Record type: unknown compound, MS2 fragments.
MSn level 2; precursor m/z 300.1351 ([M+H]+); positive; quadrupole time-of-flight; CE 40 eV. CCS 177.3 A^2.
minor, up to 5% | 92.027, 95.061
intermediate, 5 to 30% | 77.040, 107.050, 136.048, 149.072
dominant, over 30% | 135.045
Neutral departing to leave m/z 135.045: C8H11N3O. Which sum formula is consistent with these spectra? C16H17N3O3. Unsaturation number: 10. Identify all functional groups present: amide; methoxy; benzene ring; pyridine. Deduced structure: COc1ccc(C(=O)NCCC(=O)Nc2cccnc2)cc1.
